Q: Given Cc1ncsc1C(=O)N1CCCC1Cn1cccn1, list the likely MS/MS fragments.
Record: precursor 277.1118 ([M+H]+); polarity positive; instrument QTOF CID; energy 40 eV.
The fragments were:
<5%: 139.033 [C6H7N2S+] | 5-30%: 98.006 [C4H4NS+] | >30%: 126.001 [C5H4NOS+],209.075 [C10H13N2OS+]
CCS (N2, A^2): 161.3
